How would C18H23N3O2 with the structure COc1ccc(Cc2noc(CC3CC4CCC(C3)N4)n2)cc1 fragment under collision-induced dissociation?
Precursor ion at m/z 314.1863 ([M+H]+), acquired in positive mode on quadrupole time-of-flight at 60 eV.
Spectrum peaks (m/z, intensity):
MAJOR (above 30% of base peak): 121.065 [C8H9O+]
MODERATE (5-30%): 77.039 [C6H5+], 78.046 [C6H6+], 91.054 [C7H7+]
MINOR (below 5%): 93.070 [C7H9+], 106.042, 120.068 [C7H8N2+], 132.069 [C8H8N2+], 136.076, 148.063 [C8H8N2O+]
